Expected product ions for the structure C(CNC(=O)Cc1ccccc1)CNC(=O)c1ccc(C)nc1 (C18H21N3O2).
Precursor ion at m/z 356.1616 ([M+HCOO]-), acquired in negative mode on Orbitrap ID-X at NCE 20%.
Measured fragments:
above 30% of base peak: 310.155 [C18H20N3O2-] | 5-30%: 44.998 192.113 [C10H14N3O-]
